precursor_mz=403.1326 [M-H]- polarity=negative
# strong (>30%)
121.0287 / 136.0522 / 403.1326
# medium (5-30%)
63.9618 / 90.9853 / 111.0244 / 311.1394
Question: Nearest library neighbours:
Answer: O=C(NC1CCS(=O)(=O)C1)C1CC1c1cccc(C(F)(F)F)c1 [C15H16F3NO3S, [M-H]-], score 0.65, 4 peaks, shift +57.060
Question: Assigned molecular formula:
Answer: C20H24N2O5S
Question: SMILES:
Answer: COc1ccc(CC(=O)Nc2cc(N3CCCS3(=O)=O)ccc2C)cc1OC
Question: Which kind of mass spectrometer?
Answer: Orbitrap ID-X
Question: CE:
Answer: stepped or merged NCE 20/30/60
